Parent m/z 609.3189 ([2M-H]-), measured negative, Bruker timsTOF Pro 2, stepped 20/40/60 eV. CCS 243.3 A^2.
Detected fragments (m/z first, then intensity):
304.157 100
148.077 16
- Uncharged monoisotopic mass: 305.1627
- Give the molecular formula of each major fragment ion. 304.157 C17H22NO4-, 148.077 C9H10NO-
- Best-fit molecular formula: C17H23NO4
- Sum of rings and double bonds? 7
- Functional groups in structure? carboxylic acid, amide, benzene ring
- In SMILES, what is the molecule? CCc1ccccc1C(=O)NCC(C(=O)O)C1CCOCC1
